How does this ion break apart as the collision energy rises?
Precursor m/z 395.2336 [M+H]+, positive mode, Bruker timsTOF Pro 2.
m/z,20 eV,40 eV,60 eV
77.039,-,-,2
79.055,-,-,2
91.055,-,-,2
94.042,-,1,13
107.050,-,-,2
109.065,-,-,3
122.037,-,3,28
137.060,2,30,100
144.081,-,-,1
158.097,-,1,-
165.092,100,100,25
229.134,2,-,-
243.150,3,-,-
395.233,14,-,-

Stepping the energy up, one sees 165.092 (C10H13O2+) lose its lead to 137.060 (C8H9O2+).
Exercise: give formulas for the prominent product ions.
165.092 C10H13O2+; 137.060 C8H9O2+; 122.037 C7H6O2+; 94.042 C6H6O+
Molecular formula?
C24H30N2O3
Report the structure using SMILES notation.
CCOc1cc(CN2CC(CCN3CCCC3=O)c3ccccc32)ccc1OC
